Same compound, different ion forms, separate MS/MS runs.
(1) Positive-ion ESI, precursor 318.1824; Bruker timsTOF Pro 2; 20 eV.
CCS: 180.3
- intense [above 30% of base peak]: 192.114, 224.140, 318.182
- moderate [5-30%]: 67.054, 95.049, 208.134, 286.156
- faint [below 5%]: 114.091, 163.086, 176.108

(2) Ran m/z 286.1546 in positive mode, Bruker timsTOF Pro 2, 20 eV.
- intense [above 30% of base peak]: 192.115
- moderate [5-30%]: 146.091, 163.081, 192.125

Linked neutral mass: 317.1751 from 318.1824 as [M+H]+; 317.1735 from 286.1546 as [M+H-CH3OH]+
Formula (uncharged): C17H23N3O3. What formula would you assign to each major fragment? from the [M+H-CH3OH]+ precursor, 192.125 C11H16N2O+, 192.115 C10H14N3O+. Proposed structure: COC1(c2nc(C3CC3)no2)CCN(C(=O)C2CC=CC2)CC1.
